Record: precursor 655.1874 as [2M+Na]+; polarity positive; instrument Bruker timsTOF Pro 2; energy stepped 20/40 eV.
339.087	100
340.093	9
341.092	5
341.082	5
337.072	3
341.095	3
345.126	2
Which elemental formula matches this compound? C15H16N4O2S.
